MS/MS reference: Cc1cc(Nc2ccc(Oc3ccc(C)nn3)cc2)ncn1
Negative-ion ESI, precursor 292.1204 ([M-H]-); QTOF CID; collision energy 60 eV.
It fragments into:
strong (>30%): 198.0662 [C11H8N3O-]
medium (5-30%): 109.0396 [C5H5N2O-] 199.0847 225.0794
Collision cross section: 178.0
